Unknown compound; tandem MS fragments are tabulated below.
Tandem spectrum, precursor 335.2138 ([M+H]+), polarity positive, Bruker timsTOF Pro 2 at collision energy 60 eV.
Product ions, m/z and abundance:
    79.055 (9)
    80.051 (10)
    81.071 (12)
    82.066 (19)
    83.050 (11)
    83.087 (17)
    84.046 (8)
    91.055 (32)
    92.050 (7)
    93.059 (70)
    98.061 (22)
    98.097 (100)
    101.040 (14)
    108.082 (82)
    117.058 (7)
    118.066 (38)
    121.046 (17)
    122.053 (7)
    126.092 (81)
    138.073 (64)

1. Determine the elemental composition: C19H27FN2O2
2. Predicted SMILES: C1(C)CC(C(=O)N2CC(c3cccc(F)c3)OCC2(C)C)CCN1
